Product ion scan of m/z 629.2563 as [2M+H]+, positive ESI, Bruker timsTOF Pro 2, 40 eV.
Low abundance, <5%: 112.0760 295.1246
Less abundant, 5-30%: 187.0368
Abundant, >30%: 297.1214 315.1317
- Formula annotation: C15H17F3N2O2
- SMILES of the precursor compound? Cc1ccc(C(=O)NCC2CCCC(=O)N2)cc1C(F)(F)F
